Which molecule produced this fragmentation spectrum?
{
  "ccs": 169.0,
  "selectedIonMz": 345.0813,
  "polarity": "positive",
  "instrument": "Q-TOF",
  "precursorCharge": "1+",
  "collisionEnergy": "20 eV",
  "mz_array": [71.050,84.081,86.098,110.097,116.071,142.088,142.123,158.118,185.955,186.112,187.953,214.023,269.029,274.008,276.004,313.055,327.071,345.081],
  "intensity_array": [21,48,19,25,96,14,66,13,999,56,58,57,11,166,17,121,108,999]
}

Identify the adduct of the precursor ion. [M+H]+. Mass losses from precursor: H2O (water) to 327.071; CH4O (methanol) to 313.055. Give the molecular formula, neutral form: C14H21BrN2O3. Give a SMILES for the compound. COCC1CN(C(=O)c2cc(Br)cn2C)CC(C)(C)O1.
